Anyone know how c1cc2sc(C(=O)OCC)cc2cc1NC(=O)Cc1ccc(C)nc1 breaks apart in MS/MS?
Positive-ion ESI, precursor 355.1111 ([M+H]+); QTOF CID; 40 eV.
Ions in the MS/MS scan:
S >30%	107.074 [C7H9N+] 134.061 [C8H8NO+] 327.081 [C17H15N2O3S+]
M 5-30%	106.066 [C7H8N+] 150.038 [C8H8NS+] 194.028 [C9H8NO2S+] 309.070 [C17H13N2O2S+] 355.112 [C19H19N2O3S+]
W <5%	79.055 148.023 [C8H6NS+] 149.030 [C8H7NS+] 283.091 [C16H15N2OS+]
CCS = 198.4
